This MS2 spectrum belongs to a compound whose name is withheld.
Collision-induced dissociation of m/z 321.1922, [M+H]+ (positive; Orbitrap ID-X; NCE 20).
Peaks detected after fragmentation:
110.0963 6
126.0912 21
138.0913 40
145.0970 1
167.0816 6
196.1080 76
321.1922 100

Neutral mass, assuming [M+H]+: 321.1922 - 1.0073 = 320.1849 Da.
Entry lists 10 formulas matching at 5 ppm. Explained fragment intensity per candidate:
C16H24N4O3 +0.3 ppm, 100%
C9H24N10OS -1.9 ppm, 99%
C10H25N8O2P +3.5 ppm, 100%
Tie-break: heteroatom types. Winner C16H24N4O3 (+0.3 ppm, RDBE 7); runner-up C10H25N8O2P needs more element kinds.
Fragment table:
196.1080 C9H14N3O2+, loss of C7H11NO
167.0816 C8H11N2O2+, loss of C8H14N2O
138.0913 C8H12NO+, loss of C8H13N3O2
126.0912 C7H12NO+, loss of C9H13N3O2
110.0963 C7H12N+, loss of C9H13N3O3
The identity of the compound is CCN1C(=O)C2CN(Cc3nc(C(C)(C)C)co3)CCN2C1=O, formula C16H24N4O3.
